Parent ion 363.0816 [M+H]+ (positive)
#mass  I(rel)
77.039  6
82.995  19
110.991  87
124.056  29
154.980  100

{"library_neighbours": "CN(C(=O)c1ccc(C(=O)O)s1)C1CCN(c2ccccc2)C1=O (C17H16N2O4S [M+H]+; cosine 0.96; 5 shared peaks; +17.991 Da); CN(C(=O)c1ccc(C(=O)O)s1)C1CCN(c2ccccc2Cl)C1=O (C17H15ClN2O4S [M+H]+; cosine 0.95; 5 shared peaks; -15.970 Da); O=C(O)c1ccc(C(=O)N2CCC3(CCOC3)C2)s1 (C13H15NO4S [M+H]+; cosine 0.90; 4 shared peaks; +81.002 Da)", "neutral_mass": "362.0737", "formula": "C17H15FN2O4S", "smiles": "CN(C(=O)c1ccc(C(=O)O)s1)C1CCN(c2ccccc2F)C1=O", "instrument": "Bruker timsTOF Pro 2", "collision_energy": "60 eV", "ccs": "181.9"}
